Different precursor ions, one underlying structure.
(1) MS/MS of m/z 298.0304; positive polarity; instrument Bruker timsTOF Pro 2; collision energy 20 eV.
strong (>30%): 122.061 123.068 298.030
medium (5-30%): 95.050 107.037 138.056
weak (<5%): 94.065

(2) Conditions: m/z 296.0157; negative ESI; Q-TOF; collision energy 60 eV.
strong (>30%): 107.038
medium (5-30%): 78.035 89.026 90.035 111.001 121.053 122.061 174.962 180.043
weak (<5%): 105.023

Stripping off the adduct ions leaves 297.0231 from 298.0304 as [M+H]+, 297.0230 from 296.0157 as [M-H]-.
Q: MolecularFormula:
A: C13H12ClNO3S
Q: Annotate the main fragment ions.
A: from the [M-H]- precursor, 174.962 C6H4ClO2S-, 122.061 C7H8NO-, 111.001 C6H4Cl-, 107.038 C6H5NO-, 78.035 C5H4N-
Q: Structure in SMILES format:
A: COc1cccc(NS(=O)(=O)c2cccc(Cl)c2)c1
